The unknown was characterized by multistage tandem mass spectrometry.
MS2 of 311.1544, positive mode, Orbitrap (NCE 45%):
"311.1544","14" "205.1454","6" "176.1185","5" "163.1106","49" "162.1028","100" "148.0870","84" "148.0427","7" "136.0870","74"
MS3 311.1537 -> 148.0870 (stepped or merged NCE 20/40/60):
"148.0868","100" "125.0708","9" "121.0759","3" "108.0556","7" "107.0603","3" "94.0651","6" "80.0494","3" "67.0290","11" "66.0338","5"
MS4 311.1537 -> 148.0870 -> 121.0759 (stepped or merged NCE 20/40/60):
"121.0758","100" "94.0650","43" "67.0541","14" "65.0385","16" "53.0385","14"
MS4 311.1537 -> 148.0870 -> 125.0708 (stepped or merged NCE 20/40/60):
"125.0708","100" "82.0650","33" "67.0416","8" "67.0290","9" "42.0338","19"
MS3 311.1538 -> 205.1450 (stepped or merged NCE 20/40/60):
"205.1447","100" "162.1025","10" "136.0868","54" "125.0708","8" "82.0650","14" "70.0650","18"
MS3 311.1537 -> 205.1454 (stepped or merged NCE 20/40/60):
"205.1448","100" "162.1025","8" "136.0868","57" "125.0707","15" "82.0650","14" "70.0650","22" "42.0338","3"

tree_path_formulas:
C14H23N4O2S+ -(C6H13NO2S)-> C8H10N3+ -(CHN)-> C7H9N2+
C14H23N4O2S+ -(C3H6O2S)-> C11H17N4+
C14H23N4O2S+ -(C3H6O2S)-> C11H17N4+
{"adduct": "[M+H]+", "formula": "C14H22N4O2S", "name": "N-{[1-(4,6-dimethylpyrimidin-2-yl)azetidin-3-yl]methyl}-N-methylcyclopropanesulfonamide", "smiles": "Cc1cc(C)nc(N2CC(CN(C)S(=O)(=O)C3CC3)C2)n1"}
